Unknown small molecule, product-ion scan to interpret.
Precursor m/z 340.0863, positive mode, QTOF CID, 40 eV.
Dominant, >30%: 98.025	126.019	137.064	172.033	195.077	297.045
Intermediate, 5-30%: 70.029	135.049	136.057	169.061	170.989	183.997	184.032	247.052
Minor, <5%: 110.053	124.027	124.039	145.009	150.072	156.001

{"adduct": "[M+H]+", "neutral_mass": "339.0786", "precursor_ion": "C15H16ClFN3O3+", "fragments": "297.045 C13H11ClFN2O3+, 195.077 C9H11N2O3+, 172.033 C8H8ClFN+, 137.064 C8H8FN+, 126.019 C5H4NO3+", "formula": "C15H15ClFN3O3", "rdbe": "9", "groups": "amide, methoxy, aniline nitrogen, benzene ring, piperazine, aryl fluoride, aryl chloride", "smiles": "COc1cc(C(=O)N2CCN(c3ccc(F)cc3Cl)CC2)on1"}
